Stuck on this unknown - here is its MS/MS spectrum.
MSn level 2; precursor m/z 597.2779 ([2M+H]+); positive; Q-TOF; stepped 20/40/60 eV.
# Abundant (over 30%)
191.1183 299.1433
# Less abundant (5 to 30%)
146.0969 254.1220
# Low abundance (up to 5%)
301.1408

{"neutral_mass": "298.1351", "formula": "C14H22N2O3S", "smiles": "CCC(Nc1ccc(CS(=O)(=O)C(C)C)cc1)C(N)=O", "name": "2-({4-[(propane-2-sulfonyl)methyl]phenyl}amino)butanamide"}
